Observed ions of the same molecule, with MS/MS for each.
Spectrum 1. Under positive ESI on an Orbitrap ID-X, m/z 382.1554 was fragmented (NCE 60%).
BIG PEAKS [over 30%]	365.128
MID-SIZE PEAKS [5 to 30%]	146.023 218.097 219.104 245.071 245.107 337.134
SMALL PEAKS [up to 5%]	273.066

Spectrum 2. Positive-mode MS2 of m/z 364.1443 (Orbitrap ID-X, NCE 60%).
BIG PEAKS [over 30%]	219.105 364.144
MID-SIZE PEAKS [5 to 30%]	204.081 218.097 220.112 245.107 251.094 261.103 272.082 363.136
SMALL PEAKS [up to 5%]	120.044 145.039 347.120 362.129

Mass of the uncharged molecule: 381.1481 from 382.1554 as [M+H]+; 381.1476 from 364.1443 as [M+H-H2O]+.
Formula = C24H19N3O2
Fragments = from the [M+H]+ precursor, 365.128 C24H17N2O2+; 337.134 C23H17N2O+; 245.071 C16H9N2O+; 218.097 C16H12N+; 146.023 C8H4NO2+
Smiles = Cc1ccc(-c2cc(C(=O)Nc3ccccc3C(N)=O)c3ccccc3n2)cc1
